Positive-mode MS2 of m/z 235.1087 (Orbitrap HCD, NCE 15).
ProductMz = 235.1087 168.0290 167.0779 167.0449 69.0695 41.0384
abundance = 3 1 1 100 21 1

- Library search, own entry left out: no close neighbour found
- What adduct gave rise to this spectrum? [M+H]+
- What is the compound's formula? C12H14N2O3
- Give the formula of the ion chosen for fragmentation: C12H15N2O3+
- Main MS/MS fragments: 167.0449 C7H7N2O3+, 69.0695 C5H9+
- What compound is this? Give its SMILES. CC1(NC(=O)c2cccc(C(=O)O)n2)CCC1
